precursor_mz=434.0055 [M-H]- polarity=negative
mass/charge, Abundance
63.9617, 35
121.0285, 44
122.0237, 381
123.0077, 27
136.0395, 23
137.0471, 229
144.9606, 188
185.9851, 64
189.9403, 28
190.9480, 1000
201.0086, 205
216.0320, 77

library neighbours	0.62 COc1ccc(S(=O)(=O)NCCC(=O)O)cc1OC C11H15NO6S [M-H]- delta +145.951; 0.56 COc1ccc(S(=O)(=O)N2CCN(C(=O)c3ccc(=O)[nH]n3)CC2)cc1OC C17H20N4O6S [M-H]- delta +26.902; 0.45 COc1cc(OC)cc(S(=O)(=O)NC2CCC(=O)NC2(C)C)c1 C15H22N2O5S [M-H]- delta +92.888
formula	C17H19Cl2NO4S2
smiles	COc1ccc(S(=O)(=O)NCCSCc2ccc(Cl)cc2Cl)cc1OC
instrument	Orbitrap ID-X
collision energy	60% (normalized)
